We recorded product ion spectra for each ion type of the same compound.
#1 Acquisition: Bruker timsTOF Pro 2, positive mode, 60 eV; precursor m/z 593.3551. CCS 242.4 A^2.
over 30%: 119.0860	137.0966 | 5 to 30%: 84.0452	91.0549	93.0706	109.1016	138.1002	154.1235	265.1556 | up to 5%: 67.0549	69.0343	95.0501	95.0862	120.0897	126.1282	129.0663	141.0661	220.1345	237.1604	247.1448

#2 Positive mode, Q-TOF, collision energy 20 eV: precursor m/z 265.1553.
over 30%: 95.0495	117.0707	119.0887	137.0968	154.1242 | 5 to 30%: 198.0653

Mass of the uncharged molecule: 296.1739 from 593.3551 as [2M+H]+; 296.1742 from 265.1553 as [M+H-CH3OH]+.
What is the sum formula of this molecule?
C15H24N2O4
Peak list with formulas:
from the [2M+H]+ precursor, 265.1556 C14H21N2O3+, 154.1235 C9H16NO+, 137.0966 C9H13O+, 119.0860 C9H11+, 91.0549 C7H7+
SMILES:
C1(=O)NC(CCC(=O)OC)C(=O)NCC1CC1CCCC1
